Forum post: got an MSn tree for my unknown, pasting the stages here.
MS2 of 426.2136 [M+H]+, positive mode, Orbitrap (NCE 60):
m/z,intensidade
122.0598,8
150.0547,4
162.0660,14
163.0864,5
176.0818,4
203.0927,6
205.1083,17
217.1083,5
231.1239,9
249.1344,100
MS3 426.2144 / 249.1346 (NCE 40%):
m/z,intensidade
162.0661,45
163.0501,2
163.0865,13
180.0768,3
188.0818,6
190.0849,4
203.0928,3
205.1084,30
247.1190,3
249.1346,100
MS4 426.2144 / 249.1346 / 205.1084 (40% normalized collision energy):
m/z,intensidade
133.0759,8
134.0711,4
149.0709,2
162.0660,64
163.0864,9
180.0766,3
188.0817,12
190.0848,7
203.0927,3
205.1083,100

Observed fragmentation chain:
C22H28N5O4+, minus C10H11NO2 gives C12H17N4O2+, minus C2H4O gives C10H13N4O+
{"formula": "C22H27N5O4", "name": "2-[5,6-DIMETHYL-2-(MORPHOLIN-4-YL)-4-OXO-3H,4H,5H-PYRROLO[3,2-D]PYRIMIDIN-3-YL]-N-(4-ETHOXYPHENYL)ACETAMIDE", "smiles": "CCOc1ccc(NC(=O)Cn2c(N3CCOCC3)nc3cc(C)n(C)c3c2=O)cc1"}
